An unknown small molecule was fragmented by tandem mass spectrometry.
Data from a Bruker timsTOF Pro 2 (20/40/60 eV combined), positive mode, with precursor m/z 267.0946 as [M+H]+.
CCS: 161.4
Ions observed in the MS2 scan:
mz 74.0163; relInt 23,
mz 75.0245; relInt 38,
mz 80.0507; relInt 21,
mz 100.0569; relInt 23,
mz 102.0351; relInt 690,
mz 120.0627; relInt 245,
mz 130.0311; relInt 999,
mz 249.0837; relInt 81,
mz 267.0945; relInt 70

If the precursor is [M+H]+, then M = 267.0946 - 1.0073 = 266.0873 Da.
Of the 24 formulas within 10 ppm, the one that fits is C13H12F2N2O2 (+2.4 ppm, RDBE 8).
Consistent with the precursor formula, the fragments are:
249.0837 C13H11F2N2O+, loss of water (H2O)
130.0311 C5H5FNO2+, loss of C8H8FN
120.0627 C5H8F2N+, loss of C8H5NO2
102.0351 C4H5FNO+, loss of C9H8FNO
Substructure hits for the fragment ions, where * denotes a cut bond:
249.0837 *CC1CC(F)(F)CN1C(=O)c1ccc(C#N)cc1
120.0627 *CC1CC(F)(F)CN1*
Assigned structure N#Cc1ccc(C(=O)N2CC(F)(F)CC2CO)cc1; molecular formula C13H12F2N2O2.
